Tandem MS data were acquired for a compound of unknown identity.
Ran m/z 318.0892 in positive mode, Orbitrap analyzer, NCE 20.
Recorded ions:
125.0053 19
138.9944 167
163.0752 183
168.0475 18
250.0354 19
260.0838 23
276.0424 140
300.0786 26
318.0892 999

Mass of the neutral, [M+H]+ basis: 318.0892 - 1.0073 = 317.0819 Da
Mass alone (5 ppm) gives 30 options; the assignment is C17H16ClNO3, error +0.2 ppm, RDBE 10.
Fragment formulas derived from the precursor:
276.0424 C14H11ClNO3+, loss of propene (C3H6)
163.0752 C10H11O2+, loss of C7H6ClNO
138.9944 C7H4ClO+, loss of C10H13NO2
We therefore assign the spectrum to CCCc1cc2c(cc1NC(=O)c1ccccc1Cl)OCO2, a compound of formula C17H16ClNO3.
